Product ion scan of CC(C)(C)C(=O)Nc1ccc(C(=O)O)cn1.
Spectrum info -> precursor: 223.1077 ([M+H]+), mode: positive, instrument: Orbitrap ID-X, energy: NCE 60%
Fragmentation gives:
-----
41.0384,8%
57.0696,100%
111.0550,3%
139.0499,6%
140.0338,6%
-----
